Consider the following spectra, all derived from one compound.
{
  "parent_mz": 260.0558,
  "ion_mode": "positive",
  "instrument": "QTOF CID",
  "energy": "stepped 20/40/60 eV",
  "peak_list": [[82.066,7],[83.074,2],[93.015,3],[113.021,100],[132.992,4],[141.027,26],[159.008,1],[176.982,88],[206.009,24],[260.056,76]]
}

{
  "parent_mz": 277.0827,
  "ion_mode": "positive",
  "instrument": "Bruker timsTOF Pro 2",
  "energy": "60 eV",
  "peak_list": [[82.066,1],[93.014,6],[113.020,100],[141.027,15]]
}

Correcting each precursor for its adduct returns 276.0751 from 260.0558 as [M+H-NH3]+, 276.0754 from 277.0827 as [M+H]+.
1. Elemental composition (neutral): C11H14F2N2O2S
2. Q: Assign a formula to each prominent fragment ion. from the [M+H]+ precursor, 113.020 C6H3F2+
3. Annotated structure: NC1CCCN(S(=O)(=O)c2ccc(F)c(F)c2)C1
